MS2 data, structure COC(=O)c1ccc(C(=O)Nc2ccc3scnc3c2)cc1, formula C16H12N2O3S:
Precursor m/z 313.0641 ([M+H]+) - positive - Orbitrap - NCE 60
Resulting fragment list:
103.018	13	C7H3O+
104.026	80	C7H4O+
132.021	11	C8H4O2+
135.044	11	C8H7O2+
136.015	14
150.025	22	C7H6N2S+
152.016	67
163.039	26	C9H7O3+
192.068	11
210.037	22
225.048	14	C13H9N2S+
252.035	100	C14H8N2OS+
253.043	13	C14H9N2OS+
281.038	13	C15H9N2O2S+
284.025	13
299.049	17	C15H11N2O3S+
